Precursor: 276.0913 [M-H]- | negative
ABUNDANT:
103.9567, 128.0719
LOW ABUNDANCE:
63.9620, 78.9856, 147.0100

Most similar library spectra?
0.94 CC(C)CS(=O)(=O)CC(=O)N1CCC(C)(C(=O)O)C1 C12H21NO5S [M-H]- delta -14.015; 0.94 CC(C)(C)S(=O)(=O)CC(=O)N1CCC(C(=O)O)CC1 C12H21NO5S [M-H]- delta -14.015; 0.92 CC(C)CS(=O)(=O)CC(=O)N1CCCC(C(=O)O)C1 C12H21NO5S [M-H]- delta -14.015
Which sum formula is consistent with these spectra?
C11H19NO5S
Q: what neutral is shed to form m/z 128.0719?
C5H8O3S
Annotation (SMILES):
CC(C)S(=O)(=O)CC(=O)NC1(C(=O)O)CCCC1
Instrument:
Bruker timsTOF Pro 2
Energy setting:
60 eV
Collision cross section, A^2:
164.2
